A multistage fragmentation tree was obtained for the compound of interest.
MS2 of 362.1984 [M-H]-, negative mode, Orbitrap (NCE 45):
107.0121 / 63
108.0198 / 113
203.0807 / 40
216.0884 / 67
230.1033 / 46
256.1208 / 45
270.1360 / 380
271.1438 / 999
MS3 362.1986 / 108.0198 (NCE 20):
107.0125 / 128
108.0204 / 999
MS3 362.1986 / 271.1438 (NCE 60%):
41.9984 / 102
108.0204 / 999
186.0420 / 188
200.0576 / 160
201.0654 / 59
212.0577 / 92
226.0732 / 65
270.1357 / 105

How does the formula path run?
C21H24N5O-, minus C17H22N2 gives C4H2N3O-
C21H24N5O-, minus C7H7 gives C14H17N5O-
- Molecular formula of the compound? C21H25N5O
- Enter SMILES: Cn1cc(C(=O)Nc2cnn(Cc3ccccc3)c2)c(C2CCCCC2)n1
